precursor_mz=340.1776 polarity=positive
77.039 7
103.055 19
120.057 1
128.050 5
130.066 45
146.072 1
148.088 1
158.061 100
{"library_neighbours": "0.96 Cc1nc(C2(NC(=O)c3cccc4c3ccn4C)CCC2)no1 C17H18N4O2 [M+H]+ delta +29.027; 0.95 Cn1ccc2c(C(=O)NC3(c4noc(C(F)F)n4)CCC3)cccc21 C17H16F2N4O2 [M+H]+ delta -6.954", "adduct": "[M+H]+", "formula": "C18H21N5O2", "fragments": "158.061 C10H8NO+; 130.066 C9H8N+; 128.050 C9H6N+; 77.039 C6H5+", "rdbe": "11", "smiles": "C1C(c2nnc[nH]2)CC(O)C1CNC(=O)c1cn(C)c2ccccc12", "instrument": "Bruker timsTOF Pro 2", "collision_energy": "60 eV", "ccs": "184.7"}
